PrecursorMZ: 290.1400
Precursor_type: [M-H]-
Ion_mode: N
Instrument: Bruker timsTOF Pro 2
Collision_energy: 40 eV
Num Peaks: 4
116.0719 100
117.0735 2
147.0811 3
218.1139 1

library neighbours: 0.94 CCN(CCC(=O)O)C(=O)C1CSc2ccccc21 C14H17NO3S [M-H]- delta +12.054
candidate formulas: C16H21NO4 (+0.7 ppm), C9H18F5N5 (-3.3 ppm), C11H22ClN5O2 (+3.7 ppm), C17H17N5 (-3.8 ppm); 17 CHNOPSFCl formulas within 10 ppm
formula: C16H21NO4
fragments: 116.0719 C5H10NO2-
groups: carboxylic acid, amide, benzene ring
smiles: C(=O)(O)C(C)N(CC)C(=O)Cc1ccc2c(c1)CCCO2
